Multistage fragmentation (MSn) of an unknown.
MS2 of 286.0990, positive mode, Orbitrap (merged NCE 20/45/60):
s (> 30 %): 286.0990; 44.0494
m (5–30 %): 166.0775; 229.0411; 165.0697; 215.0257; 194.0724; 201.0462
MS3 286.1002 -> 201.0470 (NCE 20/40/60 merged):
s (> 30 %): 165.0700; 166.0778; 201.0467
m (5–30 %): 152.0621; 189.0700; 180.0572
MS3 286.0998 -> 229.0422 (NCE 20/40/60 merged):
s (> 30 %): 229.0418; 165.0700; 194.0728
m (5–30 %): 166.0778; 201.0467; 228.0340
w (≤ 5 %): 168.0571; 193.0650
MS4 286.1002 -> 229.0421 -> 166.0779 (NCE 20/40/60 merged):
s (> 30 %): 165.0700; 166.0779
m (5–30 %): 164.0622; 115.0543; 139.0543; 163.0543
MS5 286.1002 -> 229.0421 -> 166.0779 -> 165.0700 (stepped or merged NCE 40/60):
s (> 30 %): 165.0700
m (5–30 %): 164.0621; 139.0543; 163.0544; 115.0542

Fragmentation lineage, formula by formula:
C17H17ClNO+ -(C4H7NO)-> C13H10Cl+
C17H17ClNO+ -(C3H7N)-> C14H10ClO+ -(CClO)-> C13H10+ -(H)-> C13H9+
Q: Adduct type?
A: [M+H]+
Q: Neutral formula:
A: C17H16ClNO
Q: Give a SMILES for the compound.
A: C12CN(C)CC1c1ccccc1Oc1ccc(Cl)cc12
Q: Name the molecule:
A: Asenapine
